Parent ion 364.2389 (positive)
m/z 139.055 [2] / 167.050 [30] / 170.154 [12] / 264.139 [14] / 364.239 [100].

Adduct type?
[M+H]+
Give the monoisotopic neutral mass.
363.2322
Formula:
C20H30FN3O2
Which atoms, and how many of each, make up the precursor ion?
C20H31FN3O2+
Annotated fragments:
264.139 C15H19FNO2+; 167.050 C9H8FO2+
What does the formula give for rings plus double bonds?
7
What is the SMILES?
N1(C)CCN(CC2CCN(C(=O)c3cccc(F)c3OCC)CC2)CC1
Instrument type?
Orbitrap ID-X
Collision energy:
NCE 20%
